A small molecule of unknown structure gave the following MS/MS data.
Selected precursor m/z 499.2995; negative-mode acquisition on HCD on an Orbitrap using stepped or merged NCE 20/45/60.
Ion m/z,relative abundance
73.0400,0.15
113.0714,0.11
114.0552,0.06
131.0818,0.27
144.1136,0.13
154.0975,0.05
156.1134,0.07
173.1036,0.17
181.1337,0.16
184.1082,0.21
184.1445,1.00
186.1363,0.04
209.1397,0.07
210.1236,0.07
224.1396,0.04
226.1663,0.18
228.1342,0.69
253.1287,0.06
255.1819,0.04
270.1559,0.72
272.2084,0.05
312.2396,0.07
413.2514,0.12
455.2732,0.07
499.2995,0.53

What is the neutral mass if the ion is [M-H]-? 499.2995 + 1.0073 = 500.3068 Da.
Candidates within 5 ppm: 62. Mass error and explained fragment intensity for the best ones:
C19H42F2N8O3S -0.2 ppm, 100%
C21H40N8O6 -0.6 ppm, 100%
C22H41FN8O2S +2.1 ppm, 100%
Rather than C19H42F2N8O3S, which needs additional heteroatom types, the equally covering C21H40N8O6 is selected (-0.6 ppm, RDBE 6).
Explained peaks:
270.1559 C11H20N5O3-, loss of C10H19N3O3
226.1663 C10H20N5O-, loss of C11H19N3O5
173.1036 C6H13N4O2-, loss of C15H26N4O4
144.1136 C6H14N3O-, loss of C15H25N5O5
73.0400 C2H5N2O-, loss of C19H34N6O5
Compound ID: Tuftsin; molecular formula C21H40N8O6; SMILES CC(O)C(N)C(=O)NC(CCCCN)C(=O)N1CCCC1C(=O)NC(CCCN=C(N)N)C(=O)O
Stereo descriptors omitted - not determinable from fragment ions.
